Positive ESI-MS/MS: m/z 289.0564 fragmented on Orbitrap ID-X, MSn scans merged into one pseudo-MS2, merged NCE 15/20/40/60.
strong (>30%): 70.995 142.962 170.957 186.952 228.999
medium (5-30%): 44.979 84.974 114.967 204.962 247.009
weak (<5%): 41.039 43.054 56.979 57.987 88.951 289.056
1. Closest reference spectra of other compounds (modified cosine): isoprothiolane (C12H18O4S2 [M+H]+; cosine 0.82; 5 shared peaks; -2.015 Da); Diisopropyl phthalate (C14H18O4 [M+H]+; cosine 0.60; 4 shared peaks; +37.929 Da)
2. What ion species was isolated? [M+H]+
3. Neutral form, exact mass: 288.0490
4. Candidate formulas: C12H16O4S2 (+0.4 ppm), C13H12N4S2 (-4.2 ppm), C6H14Cl2N6O3 (-4.6 ppm), C12H11ClF2N2O2 (+4.9 ppm); 25 CHNOPSFCl formulas within 5 ppm
5. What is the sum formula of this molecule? C12H16O4S2
6. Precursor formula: C12H17O4S2+
7. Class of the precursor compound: Carboxylic acids and derivatives / Dicarboxylic acids and derivatives
8. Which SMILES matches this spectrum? CC(C)OC(=O)C(C(=O)OC(C)C)=C1SC=CS1
9. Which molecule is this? malotilate
